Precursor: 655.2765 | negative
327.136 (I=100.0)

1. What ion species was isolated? [2M-H]-
2. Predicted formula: C18H20N2O4
3. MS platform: Bruker timsTOF Pro 2
4. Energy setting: 20 eV
5. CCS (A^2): 247.8
